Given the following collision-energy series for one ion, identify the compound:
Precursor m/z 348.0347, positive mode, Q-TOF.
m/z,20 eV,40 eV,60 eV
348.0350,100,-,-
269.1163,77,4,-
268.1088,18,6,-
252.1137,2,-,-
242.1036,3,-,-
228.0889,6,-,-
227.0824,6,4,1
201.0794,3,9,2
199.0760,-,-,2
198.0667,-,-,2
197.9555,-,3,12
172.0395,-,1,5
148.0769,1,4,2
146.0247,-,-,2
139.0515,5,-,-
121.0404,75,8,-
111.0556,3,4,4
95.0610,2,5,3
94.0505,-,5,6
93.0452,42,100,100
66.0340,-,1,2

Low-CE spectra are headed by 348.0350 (C15H15BrN3O2+); high-CE spectra are headed by 93.0452 (C5H5N2+).
Adduct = [M+H]+
Fragments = 269.1163 C15H15N3O2+; 268.1088 C15H14N3O2+; 197.9555 C7H5BrNO+; 121.0404 C6H5N2O+; 93.0452 C5H5N2+
Formula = C15H14BrN3O2
Smiles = Cc1cnc(C(=O)N2CC(C)Oc3ccc(Br)cc32)cn1
